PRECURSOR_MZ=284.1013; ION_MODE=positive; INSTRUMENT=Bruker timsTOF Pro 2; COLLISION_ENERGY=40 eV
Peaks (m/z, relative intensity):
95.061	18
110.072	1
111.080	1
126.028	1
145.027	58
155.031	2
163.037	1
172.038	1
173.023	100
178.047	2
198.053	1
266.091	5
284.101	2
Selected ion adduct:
[M+H]+
Give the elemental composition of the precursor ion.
C13H13F3N3O+
List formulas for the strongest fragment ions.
266.091 C13H11F3N3+; 173.023 C8H4F3O+; 145.027 C7H4F3+
Losses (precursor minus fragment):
H2O (water) to 266.091
So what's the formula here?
C13H12F3N3O
Anyone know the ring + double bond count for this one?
8
Substructure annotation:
amide, benzene ring, pyrazole, trifluoromethyl
Propose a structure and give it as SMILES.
Cc1n[nH]c(C)c1NC(=O)c1cccc(C(F)(F)F)c1
